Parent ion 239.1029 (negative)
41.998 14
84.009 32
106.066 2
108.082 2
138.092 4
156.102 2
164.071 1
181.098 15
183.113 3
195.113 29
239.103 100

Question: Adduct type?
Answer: [M-H]-
Question: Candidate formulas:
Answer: C6H17ClN6O2 (+0.1 ppm), C11H16N2O4 (-3.5 ppm), C10H19F2O2P (+4.6 ppm); 6 CHNOPSFCl formulas within 5 ppm
Question: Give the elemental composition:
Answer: C11H16N2O4
Question: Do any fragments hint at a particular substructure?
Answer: 41.998 = cyanate
Question: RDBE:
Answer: 5
Question: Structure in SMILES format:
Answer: CN1C(=O)N(CC(=O)O)C(=O)C12CCCCC2
Question: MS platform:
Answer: Orbitrap ID-X
Question: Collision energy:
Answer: NCE 20/30/60 merged
